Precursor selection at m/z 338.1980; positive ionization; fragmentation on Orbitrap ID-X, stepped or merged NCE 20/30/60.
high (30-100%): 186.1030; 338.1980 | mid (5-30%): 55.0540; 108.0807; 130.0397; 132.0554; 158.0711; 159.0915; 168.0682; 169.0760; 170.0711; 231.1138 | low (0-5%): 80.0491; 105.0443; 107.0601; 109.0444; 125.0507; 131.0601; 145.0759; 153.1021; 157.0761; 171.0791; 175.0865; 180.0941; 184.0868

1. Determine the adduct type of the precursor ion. [M+H]+
2. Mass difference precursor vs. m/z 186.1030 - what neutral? C8H12N2O
3. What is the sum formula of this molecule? C19H23N5O
4. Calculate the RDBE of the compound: 11
5. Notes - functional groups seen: nitrile, pyridine, pyrrolidine
6. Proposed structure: CC(C)(C)c1ccc(OCC2CCN(c3cccnc3C#N)C2)nn1
